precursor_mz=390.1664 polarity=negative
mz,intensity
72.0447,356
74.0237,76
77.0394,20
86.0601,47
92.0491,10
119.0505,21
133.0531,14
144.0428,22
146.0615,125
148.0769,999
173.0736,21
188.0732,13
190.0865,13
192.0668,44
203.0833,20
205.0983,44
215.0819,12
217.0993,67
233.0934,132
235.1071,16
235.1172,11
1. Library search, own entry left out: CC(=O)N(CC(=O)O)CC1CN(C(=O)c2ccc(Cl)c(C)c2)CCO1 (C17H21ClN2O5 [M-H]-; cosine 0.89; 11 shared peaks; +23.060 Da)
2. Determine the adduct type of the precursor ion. [M-H]-
3. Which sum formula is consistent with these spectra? C19H25N3O6
4. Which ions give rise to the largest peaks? 233.0934 C12H13N2O3-; 148.0769 C9H10NO-; 146.0615 C9H8NO-; 74.0237 C2H4NO2-; 72.0447 C3H6NO-
5. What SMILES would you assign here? CC(=O)N(CC(=O)O)CC1CN(C(=O)c2cccc(C(=O)N(C)C)c2)CCO1
6. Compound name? 2-[N-({4-[3-(dimethylcarbamoyl)benzoyl]morpholin-2-yl}methyl)acetamido]acetic acid
7. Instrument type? Bruker timsTOF Pro 2
8. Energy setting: 60 eV
9. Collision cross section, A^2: 187.7
